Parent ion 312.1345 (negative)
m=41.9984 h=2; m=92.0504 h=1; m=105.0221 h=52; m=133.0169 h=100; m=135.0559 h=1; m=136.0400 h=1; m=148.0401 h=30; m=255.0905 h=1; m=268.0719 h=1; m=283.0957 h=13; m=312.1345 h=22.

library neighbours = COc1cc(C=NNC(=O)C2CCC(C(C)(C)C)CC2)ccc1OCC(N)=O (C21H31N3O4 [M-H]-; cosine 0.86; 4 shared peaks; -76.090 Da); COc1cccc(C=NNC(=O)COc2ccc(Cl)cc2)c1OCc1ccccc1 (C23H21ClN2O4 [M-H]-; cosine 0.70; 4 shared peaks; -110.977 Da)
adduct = [M-H]-
formula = C17H19N3O3
rdbe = 10
smiles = CCOc1ccc(C=NNC(=O)c2ccc(C)nc2)cc1OC
instrument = Orbitrap ID-X, MSn scans merged into one pseudo-MS2
collision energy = stepped or merged NCE 20/30/40/60
